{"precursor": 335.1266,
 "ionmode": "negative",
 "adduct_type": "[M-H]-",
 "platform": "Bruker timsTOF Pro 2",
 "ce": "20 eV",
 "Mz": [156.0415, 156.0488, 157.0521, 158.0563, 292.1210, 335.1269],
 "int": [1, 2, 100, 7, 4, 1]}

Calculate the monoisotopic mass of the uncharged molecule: 336.1335
Formulas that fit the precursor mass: C17H16N6O2 (+1.2 ppm), C13H25Cl2F3N2 (-2.4 ppm), C14H20ClF3N4 (+3.0 ppm); 65 CHNOPSFCl formulas within 10 ppm
Neutral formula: C17H16N6O2
What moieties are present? benzene ring, pyrazole
What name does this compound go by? 3-{5-[3-(3-cyclopropyl-1,2,4-oxadiazol-5-yl)propyl]-1,2,4-oxadiazol-3-yl}-1H-indazole
Elucidated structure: c1(-c2n[nH]c3ccccc23)noc(CCCc2nc(C3CC3)no2)n1
